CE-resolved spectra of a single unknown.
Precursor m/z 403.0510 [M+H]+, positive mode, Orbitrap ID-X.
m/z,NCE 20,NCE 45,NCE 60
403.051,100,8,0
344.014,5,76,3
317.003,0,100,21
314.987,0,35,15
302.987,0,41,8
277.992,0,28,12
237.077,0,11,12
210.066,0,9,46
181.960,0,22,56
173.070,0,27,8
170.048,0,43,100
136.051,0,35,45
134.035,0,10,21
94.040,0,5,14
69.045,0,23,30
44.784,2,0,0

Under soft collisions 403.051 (C16H16BrN6O2+) leads; under hard collisions 170.048 (C10H6N2O+) leads.
Q: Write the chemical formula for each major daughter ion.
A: 344.014 C14H11BrN5O+, 314.987 C13H8BrN4O+, 237.077 C13H9N4O+, 173.070 C8H7N5+, 170.048 C10H6N2O+, 136.051 C6H6N3O+, 134.035 C6H4N3O+, 94.040 C4H4N3+
Q: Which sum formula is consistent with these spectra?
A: C16H15BrN6O2
Q: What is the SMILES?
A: CNC(=O)Cn1cc(Nc2cc(Oc3ccccc3Br)ncn2)cn1
